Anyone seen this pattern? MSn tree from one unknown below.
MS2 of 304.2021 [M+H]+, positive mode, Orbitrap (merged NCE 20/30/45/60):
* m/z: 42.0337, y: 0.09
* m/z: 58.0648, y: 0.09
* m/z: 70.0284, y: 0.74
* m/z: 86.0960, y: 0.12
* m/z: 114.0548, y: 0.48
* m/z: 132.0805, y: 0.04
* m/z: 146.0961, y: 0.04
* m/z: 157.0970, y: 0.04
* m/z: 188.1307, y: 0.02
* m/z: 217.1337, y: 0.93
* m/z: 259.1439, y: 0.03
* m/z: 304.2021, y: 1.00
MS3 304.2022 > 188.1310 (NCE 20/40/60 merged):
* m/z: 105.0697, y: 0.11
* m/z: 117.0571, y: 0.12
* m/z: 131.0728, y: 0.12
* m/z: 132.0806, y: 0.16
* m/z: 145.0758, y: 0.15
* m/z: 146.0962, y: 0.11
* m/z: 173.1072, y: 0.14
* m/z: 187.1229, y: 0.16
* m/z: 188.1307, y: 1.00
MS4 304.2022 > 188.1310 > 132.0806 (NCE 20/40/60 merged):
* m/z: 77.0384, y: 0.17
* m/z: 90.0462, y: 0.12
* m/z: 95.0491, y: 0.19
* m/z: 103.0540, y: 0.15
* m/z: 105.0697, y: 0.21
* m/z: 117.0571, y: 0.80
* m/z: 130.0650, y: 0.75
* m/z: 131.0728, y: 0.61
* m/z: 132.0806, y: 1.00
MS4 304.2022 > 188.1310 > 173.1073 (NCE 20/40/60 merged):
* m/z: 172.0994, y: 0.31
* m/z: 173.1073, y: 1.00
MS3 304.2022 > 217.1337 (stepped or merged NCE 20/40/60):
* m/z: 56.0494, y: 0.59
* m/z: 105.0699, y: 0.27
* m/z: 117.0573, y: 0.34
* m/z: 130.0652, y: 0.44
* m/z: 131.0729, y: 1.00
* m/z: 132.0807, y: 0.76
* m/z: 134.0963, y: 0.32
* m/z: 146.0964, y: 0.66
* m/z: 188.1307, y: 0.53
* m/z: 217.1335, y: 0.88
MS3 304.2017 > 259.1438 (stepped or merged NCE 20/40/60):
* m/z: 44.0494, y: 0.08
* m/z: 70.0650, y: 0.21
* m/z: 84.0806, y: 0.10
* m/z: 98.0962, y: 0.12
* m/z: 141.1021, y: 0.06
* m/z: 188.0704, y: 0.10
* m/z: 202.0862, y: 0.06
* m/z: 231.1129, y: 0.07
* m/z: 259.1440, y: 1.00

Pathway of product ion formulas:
C17H26N3O2+ -(C5H10NO2)-> C12H16N2+ -(C3H6N)-> C9H10N+
C17H26N3O2+ -(C5H10NO2)-> C12H16N2+ -(CH3)-> C11H13N2+
C17H26N3O2+ -(C4H9NO)-> C13H17N2O+
C17H26N3O2+ -(C2H7N)-> C15H19N2O2+
Formula: C17H25N3O2
Smiles: O=C(N1CCOCC1)N1CCN(c2ccc(C)cc2C)CC1
